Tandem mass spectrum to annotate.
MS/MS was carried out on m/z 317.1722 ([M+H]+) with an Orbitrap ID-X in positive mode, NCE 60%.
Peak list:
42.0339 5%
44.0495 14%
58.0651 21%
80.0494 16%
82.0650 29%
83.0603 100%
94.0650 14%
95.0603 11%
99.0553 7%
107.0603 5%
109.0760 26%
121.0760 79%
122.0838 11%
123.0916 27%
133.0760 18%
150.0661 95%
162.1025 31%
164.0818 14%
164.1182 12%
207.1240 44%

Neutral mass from [M+H]+: 317.1722 - 1.0073 = 316.1649 Da.
Even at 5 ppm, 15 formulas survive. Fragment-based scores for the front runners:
C15H20N6O2 +0.5 ppm, 100%
C12H21FN6O3 -3.1 ppm, 100%
C10H21ClN10 +3.2 ppm, 82%
C13H25N4O3P -4.8 ppm, 100%
Parsimony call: C15H20N6O2 (+0.5 ppm, RDBE 9) beats C12H21FN6O3, which covers the fragments equally but needs more heteroatom kinds.
Product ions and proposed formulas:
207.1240 C10H15N4O+, loss of C5H6N2O
162.1025 C9H12N3+, loss of C6H9N3O2
150.0661 C7H8N3O+, loss of C8H13N3O
123.0916 C7H11N2+, loss of C8H10N4O2
121.0760 C7H9N2+, loss of C8H12N4O2
109.0760 C6H9N2+, loss of C9H12N4O2
83.0603 C4H7N2+, loss of C11H14N4O2
82.0650 C5H8N+, loss of C10H13N5O2
58.0651 C3H8N+, loss of C12H13N5O2
Matched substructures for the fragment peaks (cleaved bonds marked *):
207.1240 *C(=O)NC1CN(C)CC1c1cncn1C
162.1025 *C1CN(C)CC1c1cncn1C
109.0760 *CC(*)c1cncn1C
83.0603 *c1cncn1C
Record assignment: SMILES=CN1CC(NC(=O)c2nc(C3CC3)no2)C(c2cncn2C)C1; formula=C15H20N6O2
